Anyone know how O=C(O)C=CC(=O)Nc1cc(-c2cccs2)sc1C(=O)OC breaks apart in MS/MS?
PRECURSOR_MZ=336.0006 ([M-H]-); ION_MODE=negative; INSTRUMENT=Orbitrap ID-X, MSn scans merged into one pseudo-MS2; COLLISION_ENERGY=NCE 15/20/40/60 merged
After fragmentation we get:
335.999:5[C14H10NO5S2-] 292.010:10[C13H10NO3S2-] 237.999:100[C10H8NO2S2-] 222.976:4[C9H5NO2S2-] 205.974:6[C9H4NOS2-] 191.994:2[C9H6NS2-] 179.994:6[C8H6NS2-] 178.987:47[C8H5NS2-] 177.979:5[C8H4NS2-] 165.979:4 138.968:80 106.996:4 104.980:4 80.980:8[C4HS-] 72.975:13
